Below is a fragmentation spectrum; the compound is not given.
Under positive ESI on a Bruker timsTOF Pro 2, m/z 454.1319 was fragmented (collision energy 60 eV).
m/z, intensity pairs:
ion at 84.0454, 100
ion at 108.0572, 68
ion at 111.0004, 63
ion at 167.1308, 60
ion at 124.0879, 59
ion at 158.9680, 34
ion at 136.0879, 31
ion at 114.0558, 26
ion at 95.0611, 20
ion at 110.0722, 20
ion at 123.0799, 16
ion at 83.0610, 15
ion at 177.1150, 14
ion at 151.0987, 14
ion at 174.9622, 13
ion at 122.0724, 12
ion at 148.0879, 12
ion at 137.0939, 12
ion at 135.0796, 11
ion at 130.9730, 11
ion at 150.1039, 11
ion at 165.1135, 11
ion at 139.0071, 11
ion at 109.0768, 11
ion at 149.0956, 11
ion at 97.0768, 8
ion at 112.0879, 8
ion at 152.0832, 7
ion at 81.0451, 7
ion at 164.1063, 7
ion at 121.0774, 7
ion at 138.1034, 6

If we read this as [M+H]+, the neutral should be 454.1319 - 1.0073 = 453.1246 Da.
formula_candidates=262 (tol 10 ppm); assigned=C19H24ClN5O4S; error=+1.9 ppm; rdbe=10
Major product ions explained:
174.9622 C6H4ClO2S+, loss of C13H21N5O2
158.9680 C6H4ClOS+, loss of C13H21N5O3
151.0987 C7H11N4+, loss of C12H14ClNO4S
124.0879 C6H10N3+, loss of C13H15ClN2O4S
114.0558 C5H8NO2+, loss of C14H17ClN4O2S
110.0722 C5H8N3+, loss of C14H17ClN2O4S
95.0611 C5H7N2+, loss of C14H18ClN3O4S
84.0454 C4H6NO+, loss of C15H19ClN4O3S
83.0610 C4H7N2+, loss of C15H18ClN3O4S
Substructure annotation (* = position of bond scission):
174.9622 *S(=O)(=O)c1ccccc1Cl
151.0987 *N1CCN(c2cnn(*)c2)CC1
114.0558 *C(=O)C1CN(*)CCO1
84.0454 *C1CN(*)CCO1
Assigned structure Cn1cc(N2CCN(C(=O)C3CN(S(=O)(=O)c4ccccc4Cl)CCO3)CC2)cn1; molecular formula C19H24ClN5O4S.
